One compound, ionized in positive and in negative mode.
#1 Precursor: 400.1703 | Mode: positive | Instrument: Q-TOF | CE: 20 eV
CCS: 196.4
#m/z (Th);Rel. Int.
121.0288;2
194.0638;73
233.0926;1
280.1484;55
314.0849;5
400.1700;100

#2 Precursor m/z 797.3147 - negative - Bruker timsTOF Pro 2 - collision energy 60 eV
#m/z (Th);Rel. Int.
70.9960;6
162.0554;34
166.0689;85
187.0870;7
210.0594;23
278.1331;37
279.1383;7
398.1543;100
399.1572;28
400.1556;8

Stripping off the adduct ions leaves 399.1630 from 400.1703 as [M+H]+; 399.1610 from 797.3147 as [2M-H]-.
Formula	C21H25N3O3S
Fragments	from the [2M-H]- precursor, 398.1543 C21H24N3O3S-; 278.1331 C14H20N3OS-; 166.0689 C9H12NS-; 162.0554 C9H8NO2-
Smiles	Cc1nc(C2CCCC2)sc1C(=O)N1CCN(C(=O)c2ccccc2O)CC1
